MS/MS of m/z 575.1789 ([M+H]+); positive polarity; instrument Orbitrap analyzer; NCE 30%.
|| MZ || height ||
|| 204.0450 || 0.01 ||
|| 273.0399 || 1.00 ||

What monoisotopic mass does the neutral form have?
574.1707
What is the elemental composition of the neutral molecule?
C27H26ClF3N6O3
Formula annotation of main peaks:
273.0399 C12H9ClF3N2+
How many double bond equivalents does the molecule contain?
16
Structural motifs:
ester, primary amine, benzene ring, pyrazole, pyrimidine, trifluoromethyl, aryl chloride
Enter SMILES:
CCOC(=O)C(N)Cc1ccc(-c2cc(OC(c3ccc(Cl)cc3-n3ccc(C)n3)C(F)(F)F)nc(N)n2)cc1
What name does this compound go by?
Telotristat ethyl
